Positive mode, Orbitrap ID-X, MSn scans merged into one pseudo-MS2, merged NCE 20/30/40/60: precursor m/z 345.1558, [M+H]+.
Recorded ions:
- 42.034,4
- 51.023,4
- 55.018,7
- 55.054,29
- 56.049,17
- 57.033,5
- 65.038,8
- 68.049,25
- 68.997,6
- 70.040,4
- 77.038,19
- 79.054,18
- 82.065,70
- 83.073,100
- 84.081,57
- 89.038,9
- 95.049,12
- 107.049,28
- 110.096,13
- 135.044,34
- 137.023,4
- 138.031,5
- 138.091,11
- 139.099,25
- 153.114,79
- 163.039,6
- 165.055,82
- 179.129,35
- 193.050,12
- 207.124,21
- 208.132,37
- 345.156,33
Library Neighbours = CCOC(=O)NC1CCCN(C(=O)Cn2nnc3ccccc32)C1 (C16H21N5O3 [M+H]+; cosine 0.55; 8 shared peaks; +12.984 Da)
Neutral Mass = 344.1485
Formula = C17H20N4O4
Diagnostic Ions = 84.081 = tetrahydropyridinium (piperidine type)
Smiles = CC(Oc1ccc2c(c1)OCO2)C(=O)N1CCC(n2nccn2)CC1
